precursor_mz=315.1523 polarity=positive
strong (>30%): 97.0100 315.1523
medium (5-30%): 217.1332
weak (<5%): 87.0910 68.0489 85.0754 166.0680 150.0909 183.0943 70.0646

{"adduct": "[M+H]+", "candidate_formulas": "C18H22N2OS (-0.8 ppm), C10H26N4O3S2 (+1.2 ppm), C13H25F2O4P (-2.6 ppm), C13H22F4N2S (+3.3 ppm), C15H23FN2O2S (-4.5 ppm); 18 CHNOPSFCl formulas within 5 ppm", "formula": "C18H22N2OS", "fragments": "217.1332 C13H17N2O+, 97.0100 C5H5S+, 87.0910 C4H11N2+, 85.0754 C4H9N2+, 68.0489 C4H6N+", "groups": "amide; tertiary amine; benzene ring; pyrrolidine; thiophene", "smiles": "Cc1cccc(CC(=O)NC2CCN(Cc3ccsc3)C2)c1", "instrument": "Orbitrap ID-X", "collision_energy": "30% (normalized)"}
